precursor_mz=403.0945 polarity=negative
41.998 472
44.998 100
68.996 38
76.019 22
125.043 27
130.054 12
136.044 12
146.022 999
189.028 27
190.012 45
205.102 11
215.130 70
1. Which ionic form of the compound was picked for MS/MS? [M+HCOO]-
2. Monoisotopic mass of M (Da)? 358.0963
3. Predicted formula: C16H17F3N2O2S
4. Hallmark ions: 41.998 = cyanate
5. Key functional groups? amide, alcohol, pyridine, thiophene, trifluoromethyl
6. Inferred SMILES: O=C(NCCC(CCO)c1cccs1)c1ccc(C(F)(F)F)nc1
7. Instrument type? Orbitrap ID-X
8. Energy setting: NCE 60
